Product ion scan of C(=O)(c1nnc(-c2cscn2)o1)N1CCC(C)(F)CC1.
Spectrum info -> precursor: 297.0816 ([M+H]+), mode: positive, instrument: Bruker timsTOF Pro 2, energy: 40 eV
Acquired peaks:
**dominant** 81.070 [C6H9+], 144.082 [C7H11FNO+]
**intermediate** 73.045 [C4H6F+], 79.054 [C6H7+], 82.065 [C5H8N+], 101.076 [C6H10F+], 102.035, 124.076 [C7H10NO+], 151.992 [C5H2N3OS+], 154.007 [C5H4N3OS+]
**minor** 95.049, 96.081 [C6H10N+]
CCS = 168.2
